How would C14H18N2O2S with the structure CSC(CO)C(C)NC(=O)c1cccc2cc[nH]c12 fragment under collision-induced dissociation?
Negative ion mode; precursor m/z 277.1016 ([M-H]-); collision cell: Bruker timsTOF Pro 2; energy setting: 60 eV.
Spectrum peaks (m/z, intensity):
strong (>30%): 114.0345 116.0512 141.0453
medium (5-30%): 141.0518
weak (<5%): 159.0584
Collision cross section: 162.4
